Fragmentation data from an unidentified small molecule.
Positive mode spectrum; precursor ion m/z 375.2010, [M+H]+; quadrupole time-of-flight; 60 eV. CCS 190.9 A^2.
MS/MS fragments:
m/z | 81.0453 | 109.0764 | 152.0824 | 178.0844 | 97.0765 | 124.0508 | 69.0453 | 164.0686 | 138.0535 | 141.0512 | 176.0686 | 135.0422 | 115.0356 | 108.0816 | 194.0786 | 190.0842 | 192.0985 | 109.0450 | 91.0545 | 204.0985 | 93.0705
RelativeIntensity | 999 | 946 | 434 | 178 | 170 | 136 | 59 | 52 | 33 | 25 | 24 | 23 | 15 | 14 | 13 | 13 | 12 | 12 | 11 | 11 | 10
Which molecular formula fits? C17H25F3N4O2
Notes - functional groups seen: urea; piperidine; pyrazole; trifluoromethyl
Tentative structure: CCn1cc(CNC(=O)N2CCC(C(F)(F)F)C3(CCOCC3)C2)cn1
